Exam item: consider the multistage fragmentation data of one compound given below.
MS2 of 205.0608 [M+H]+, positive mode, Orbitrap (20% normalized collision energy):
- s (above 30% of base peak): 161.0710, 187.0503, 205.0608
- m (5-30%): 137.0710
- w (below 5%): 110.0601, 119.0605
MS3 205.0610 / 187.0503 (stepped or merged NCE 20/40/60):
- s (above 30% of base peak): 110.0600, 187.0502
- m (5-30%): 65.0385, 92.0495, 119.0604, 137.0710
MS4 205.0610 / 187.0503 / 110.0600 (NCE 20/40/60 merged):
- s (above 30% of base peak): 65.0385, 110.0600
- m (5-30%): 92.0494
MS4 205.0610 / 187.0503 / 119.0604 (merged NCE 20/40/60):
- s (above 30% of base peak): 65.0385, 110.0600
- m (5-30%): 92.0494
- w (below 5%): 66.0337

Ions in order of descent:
C10H9N2O3+, minus H2O gives C10H7N2O2+, minus C3O2 gives C7H7N2+
1. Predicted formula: C10H8N2O3
2. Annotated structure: Cc1ccn2c(=O)c(C(=O)O)cnc2c1
